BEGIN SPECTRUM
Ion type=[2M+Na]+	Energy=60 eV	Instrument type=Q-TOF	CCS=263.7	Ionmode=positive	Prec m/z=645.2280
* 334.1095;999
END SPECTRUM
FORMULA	C15H21NO4S
RDBE	6
